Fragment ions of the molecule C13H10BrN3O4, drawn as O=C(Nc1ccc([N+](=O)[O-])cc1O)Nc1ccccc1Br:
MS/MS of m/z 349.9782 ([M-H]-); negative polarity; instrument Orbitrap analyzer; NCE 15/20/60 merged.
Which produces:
179.0095 <999> 153.0303 <808> 122.0243 <162> 45.9931 <135> 149.0113 <98> 121.0164 <65> 123.0321 <55> 124.0399 <32> 133.0164 <23>
